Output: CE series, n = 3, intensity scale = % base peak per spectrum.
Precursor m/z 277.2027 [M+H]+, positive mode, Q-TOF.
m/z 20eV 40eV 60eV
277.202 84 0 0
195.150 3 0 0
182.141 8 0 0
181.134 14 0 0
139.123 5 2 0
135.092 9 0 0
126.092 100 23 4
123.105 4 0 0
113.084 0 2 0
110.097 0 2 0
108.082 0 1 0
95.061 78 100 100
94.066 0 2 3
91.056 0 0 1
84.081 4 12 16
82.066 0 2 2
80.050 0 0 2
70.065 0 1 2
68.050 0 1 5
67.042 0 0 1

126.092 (C7H12NO+) is most intense at low collision energy but is overtaken by 95.061 (C5H7N2+) at high collision energy.
Question: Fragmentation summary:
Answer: 181.134 C10H17N2O+; 126.092 C7H12NO+; 95.061 C5H7N2+; 84.081 C5H10N+
Question: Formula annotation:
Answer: C15H24N4O
Question: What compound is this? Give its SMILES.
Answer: CC(=O)N(CC1CCCN1Cc1ccnn1C)C1CC1
